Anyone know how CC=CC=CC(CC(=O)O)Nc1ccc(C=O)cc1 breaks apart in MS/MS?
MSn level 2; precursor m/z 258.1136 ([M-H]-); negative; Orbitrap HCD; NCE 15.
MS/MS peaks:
59.0135 3
120.0453 23
214.1230 100
258.1123 11
